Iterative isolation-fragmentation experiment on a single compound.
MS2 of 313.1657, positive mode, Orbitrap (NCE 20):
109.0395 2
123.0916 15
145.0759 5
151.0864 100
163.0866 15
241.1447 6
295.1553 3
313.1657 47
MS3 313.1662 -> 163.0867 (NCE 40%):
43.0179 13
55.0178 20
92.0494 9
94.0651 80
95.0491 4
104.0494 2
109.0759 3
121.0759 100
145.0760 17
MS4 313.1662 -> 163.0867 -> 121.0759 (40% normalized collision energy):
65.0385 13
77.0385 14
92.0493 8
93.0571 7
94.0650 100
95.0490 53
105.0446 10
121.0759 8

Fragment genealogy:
C17H21N4O2+ -(C8H10N2O)-> C9H11N2O+ -(C2H2O)-> C7H9N2+
The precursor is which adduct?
[M+H]+
Predicted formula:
C17H20N4O2
2D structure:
CC(C)n1ccc(CC(=O)N2CCC(=O)Nc3ccccc32)n1
